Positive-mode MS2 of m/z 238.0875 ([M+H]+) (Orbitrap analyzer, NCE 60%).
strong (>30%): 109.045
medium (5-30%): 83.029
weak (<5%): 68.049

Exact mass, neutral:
237.0801
Possible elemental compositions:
C12H12FNO3 (+0.4 ppm), C10H14F3NS (+1.3 ppm), C8H11N7S (+2.4 ppm); 7 CHNOPSFCl formulas within 5 ppm
Deduce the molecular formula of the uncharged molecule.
C12H12FNO3
Assign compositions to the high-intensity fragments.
109.045 C7H6F+
Tentative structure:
O=C(O)C1CC(=O)N(Cc2ccccc2F)C1
